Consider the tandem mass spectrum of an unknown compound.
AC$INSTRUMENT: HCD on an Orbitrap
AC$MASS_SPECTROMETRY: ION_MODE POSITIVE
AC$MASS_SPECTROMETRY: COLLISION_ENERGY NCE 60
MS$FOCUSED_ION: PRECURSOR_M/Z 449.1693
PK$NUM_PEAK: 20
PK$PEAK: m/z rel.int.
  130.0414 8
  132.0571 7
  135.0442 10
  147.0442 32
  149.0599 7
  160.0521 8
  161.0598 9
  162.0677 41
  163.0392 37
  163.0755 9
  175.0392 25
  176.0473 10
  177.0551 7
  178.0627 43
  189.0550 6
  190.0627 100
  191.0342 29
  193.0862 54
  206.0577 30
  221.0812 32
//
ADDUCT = [M+H]+
FORMULA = C23H23F3N2O4
SMILES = c1ccc2cc(C(F)(F)F)n(CCNC(=O)C=Cc3cc(OC)c(OC)c(OC)c3)c2c1
NAME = TG6-10-1
